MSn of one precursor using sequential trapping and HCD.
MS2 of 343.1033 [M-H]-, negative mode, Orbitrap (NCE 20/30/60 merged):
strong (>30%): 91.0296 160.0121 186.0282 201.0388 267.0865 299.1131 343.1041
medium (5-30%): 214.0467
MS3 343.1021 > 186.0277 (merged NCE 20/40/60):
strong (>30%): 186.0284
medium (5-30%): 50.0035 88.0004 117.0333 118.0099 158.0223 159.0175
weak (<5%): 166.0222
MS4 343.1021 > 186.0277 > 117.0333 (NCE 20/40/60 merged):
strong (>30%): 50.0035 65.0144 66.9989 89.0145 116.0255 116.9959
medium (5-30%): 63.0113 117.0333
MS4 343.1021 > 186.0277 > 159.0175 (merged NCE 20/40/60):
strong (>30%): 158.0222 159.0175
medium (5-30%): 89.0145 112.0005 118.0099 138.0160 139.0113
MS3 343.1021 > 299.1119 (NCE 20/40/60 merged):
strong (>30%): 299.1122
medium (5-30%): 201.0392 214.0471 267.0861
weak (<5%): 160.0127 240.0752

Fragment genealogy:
C14H14F3N4O3- -(C7H11NO3)-> C7H3F3N3- -(CF3)-> C6H3N3-
C14H14F3N4O3- -(C7H11NO3)-> C7H3F3N3- -(CHN)-> C6H2F3N2-
C14H14F3N4O3- -(CO2)-> C13H14F3N4O-
Formula	C14H15F3N4O3
Smiles	COCC1(C(=O)O)CCN(c2nccn3nc(C(F)(F)F)cc23)C1
